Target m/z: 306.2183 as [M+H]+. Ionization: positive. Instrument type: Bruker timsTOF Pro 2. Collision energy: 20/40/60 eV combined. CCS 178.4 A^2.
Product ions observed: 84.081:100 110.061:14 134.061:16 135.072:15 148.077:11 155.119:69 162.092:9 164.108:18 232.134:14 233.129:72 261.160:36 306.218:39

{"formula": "C17H27N3O2", "rdbe": "6", "name": "N-ethyl-4-[(3-propoxyphenyl)amino]piperidine-1-carboxamide", "smiles": "CCCOc1cccc(NC2CCN(C(=O)NCC)CC2)c1"}
